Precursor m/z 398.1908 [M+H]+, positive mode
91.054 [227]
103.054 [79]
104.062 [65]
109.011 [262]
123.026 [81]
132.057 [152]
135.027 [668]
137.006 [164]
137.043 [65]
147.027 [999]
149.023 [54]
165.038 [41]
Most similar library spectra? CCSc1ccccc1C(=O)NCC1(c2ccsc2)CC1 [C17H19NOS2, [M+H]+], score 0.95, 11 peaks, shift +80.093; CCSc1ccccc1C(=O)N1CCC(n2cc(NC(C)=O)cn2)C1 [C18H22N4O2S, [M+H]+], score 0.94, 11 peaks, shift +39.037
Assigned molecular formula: C22H27N3O2S
Q: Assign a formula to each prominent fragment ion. 165.038 C9H9OS+; 147.027 C9H7S+; 137.043 C8H9S+; 137.006 C7H5OS+; 135.027 C8H7S+; 123.026 C7H7S+; 109.011 C6H5S+; 91.054 C7H7+
SMILES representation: CCSc1ccccc1C(=O)N1CCN(CC(=O)NCc2ccccc2)CC1
Which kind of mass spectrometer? Bruker timsTOF Pro 2
Energy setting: 60 eV
Collision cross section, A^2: 205.1
